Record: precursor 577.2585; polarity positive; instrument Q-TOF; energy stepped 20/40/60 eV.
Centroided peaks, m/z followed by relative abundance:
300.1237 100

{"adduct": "[2M+Na]+", "formula": "C13H16FN5O"}
